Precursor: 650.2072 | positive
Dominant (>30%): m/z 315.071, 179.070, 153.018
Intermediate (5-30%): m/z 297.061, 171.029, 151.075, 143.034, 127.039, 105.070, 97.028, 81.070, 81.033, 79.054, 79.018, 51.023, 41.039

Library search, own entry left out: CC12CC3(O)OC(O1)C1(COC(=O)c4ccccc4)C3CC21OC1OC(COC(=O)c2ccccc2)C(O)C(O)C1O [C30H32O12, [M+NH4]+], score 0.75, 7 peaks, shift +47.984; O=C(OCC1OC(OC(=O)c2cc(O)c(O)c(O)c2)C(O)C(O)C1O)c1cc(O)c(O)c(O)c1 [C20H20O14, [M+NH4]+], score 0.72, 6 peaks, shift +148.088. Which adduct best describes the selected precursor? [M+NH4]+. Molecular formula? C30H32O15. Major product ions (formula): 315.071 C13H15O9+, 297.061 C13H13O8+, 179.070 C10H11O3+, 171.029 C7H7O5+, 153.018 C7H5O4+, 79.018 C5H3O+, 51.023 C4H3+, 41.039 C3H5+. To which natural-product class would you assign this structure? Terpenoids > Monoterpenoids > Pinane monoterpenoids. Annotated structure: CC12CC3(O)OC(O1)C1(COC(=O)c4ccccc4)C3CC21OC1OC(COC(=O)c2cc(O)c(O)c(O)c2)C(O)C(O)C1O. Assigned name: galloylpaeoniflorin. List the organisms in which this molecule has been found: Paeonia lactiflora, Paeonia suffruticosa, Paeonia veitchii and 2 more. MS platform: Orbitrap ID-X, MSn scans merged into one pseudo-MS2. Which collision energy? NCE 15/20/40/60 merged.
